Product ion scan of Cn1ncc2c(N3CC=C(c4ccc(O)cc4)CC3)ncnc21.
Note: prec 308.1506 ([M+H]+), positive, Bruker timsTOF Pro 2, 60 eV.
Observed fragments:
strong (>30%): 133.0516 162.0783
medium (5-30%): 106.0410 135.0677
weak (<5%): 78.0346 79.0300 108.0561
CCS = 177.4
